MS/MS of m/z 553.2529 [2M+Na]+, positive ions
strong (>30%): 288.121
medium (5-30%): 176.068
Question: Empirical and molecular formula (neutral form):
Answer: C14H19NO4
Question: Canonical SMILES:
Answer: CCc1cc(C)c(C(=O)NC(C)(C(=O)O)C2CC2)o1
Question: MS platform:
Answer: Bruker timsTOF Pro 2
Question: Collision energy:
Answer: 20 eV
Question: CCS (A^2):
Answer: 238.7
